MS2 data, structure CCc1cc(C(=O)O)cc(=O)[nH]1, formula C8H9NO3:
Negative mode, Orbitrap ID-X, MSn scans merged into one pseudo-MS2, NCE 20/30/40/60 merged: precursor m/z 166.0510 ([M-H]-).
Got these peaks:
```text
122.0608|1.00
94.0296|0.38
107.0375|0.31
94.0657|0.22
41.9983|0.16
120.0453|0.09
66.0347|0.07
166.0507|0.07
41.0030|0.02
```
